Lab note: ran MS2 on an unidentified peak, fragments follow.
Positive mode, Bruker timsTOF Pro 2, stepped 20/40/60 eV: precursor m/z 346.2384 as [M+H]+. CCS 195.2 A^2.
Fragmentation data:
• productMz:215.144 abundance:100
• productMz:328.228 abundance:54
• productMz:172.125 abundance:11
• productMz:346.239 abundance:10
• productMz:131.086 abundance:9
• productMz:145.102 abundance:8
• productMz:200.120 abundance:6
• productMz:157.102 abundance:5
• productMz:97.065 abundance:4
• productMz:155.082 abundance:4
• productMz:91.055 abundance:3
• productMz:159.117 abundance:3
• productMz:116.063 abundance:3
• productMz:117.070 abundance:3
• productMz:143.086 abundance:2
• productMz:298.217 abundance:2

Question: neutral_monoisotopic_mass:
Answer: 345.2304
Question: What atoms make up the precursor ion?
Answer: C21H32NO3+
Question: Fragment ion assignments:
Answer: 328.228 C21H30NO2+; 215.144 C15H19O+; 172.125 C13H16+
Question: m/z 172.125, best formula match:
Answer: C13H16+
Question: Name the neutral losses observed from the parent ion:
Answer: H2O (water) to 328.228
Question: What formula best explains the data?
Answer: C21H31NO3
Question: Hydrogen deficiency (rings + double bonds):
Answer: 7
Question: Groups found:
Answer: amide, alcohol, benzene ring
Question: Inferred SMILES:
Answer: CC1(C)CCC(C)(C)c2cc(C(=O)NCC3(O)CCOCC3)ccc21
